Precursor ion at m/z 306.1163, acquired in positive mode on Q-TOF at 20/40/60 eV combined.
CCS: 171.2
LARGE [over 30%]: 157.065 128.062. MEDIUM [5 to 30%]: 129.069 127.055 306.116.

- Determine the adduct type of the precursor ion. [M+H]+
- What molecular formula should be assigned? C16H19NO3S
- SMILES: CS(=O)(=O)C1CCN(C(=O)c2ccc3c(c2)CCC=C3)C1
